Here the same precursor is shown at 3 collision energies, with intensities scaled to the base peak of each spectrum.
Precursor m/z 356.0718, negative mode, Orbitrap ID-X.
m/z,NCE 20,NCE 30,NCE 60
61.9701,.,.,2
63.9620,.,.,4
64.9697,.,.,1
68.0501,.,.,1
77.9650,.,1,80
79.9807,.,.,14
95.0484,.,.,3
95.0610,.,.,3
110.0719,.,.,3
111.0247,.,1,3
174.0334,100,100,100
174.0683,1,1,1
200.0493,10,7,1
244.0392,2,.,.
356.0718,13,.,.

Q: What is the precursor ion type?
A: [M-H]-
Q: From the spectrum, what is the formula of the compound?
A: C14H16FN3O5S
Q: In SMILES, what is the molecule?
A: Cc1cnn(C)c1S(=O)(=O)NCC(Oc1ccc(F)cc1)C(=O)O
